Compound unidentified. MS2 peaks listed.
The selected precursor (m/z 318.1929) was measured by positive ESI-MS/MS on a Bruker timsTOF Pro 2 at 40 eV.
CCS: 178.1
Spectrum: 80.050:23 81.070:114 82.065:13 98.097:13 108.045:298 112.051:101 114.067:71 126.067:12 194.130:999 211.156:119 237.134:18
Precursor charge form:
[M+H]+
Ion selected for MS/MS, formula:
C16H24N5O2+
Give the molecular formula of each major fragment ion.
211.156 C10H19N4O+, 194.130 C10H16N3O+, 114.067 C4H8N3O+, 112.051 C4H6N3O+, 108.045 C6H6NO+, 81.070 C6H9+
Proposed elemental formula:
C16H23N5O2
Best-matching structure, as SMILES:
C1CCCC(Cc2n[nH]c(=O)n2C)C1NC(=O)c1[nH]ccc1C
